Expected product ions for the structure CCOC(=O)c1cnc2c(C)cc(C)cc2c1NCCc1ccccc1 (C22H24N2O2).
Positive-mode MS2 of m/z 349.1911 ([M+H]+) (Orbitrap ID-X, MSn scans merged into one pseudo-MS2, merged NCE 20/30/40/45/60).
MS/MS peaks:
91.0540,21 / 105.0698,31 / 167.0855,13 / 170.0839,11 / 185.1074,31 / 195.0805,11 / 199.0866,13 / 212.0945,16 / 277.1702,34 / 303.1493,74 / 321.1598,53 / 349.1911,100
